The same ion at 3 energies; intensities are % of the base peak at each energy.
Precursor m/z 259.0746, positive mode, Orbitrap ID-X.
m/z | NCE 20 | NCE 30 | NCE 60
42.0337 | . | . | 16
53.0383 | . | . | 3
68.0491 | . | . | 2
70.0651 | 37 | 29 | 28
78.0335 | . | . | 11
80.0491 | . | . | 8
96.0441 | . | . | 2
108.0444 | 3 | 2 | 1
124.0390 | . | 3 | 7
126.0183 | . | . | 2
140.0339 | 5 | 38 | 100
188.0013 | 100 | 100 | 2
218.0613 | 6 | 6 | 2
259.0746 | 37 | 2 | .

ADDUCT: [M+H]+
FRAGMENTS: 188.0013 C6H6NO4S+, 78.0335 C5H4N+, 70.0651 C4H8N+, 42.0337 C2H4N+
FORMULA: C10H14N2O4S
SMILES: Cn1cc(S(=O)(=O)N2CCCC2)cc1C(=O)O
